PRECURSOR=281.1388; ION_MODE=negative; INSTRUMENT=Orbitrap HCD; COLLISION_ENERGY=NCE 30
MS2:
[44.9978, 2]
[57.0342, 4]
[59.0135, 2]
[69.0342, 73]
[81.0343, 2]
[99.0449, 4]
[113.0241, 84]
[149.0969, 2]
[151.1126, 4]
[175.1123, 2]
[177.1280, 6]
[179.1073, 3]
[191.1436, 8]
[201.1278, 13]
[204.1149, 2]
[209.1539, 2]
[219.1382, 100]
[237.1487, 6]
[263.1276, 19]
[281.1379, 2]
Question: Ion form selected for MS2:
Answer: [M-H]-
Question: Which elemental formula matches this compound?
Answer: C15H22O5
Question: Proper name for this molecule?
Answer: Lactarolide a
Question: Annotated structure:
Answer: CC1(C)CC2C(O)C3=C(CC(C)(O)C2C1)C(=O)OC3O
Question: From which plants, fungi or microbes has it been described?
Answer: Lactarius scrobiculatus, Lactarius pallidus, Lactarius blennius
